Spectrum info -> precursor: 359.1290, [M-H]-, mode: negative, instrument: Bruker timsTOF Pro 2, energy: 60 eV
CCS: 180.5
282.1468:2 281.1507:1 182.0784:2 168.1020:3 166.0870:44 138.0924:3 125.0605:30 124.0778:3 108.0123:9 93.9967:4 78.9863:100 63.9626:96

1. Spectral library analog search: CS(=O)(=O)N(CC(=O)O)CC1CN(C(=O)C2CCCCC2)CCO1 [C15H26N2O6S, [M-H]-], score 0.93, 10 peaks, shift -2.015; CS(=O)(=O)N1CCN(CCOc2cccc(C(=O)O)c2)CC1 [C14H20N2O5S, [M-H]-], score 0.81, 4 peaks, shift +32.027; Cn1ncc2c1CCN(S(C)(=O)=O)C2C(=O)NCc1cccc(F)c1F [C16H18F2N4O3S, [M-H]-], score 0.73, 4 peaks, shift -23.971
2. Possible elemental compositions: C15H24N2O6S (+2.1 ppm), C20H21FO5 (-2.8 ppm), C17H22F2O6 (-6.0 ppm); 91 CHNOPSFCl formulas within 10 ppm
3. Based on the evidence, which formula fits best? C15H24N2O6S
4. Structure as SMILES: CS(=O)(=O)N(CC(=O)O)CC1CN(C(=O)C2CC2C2CC2)CCO1
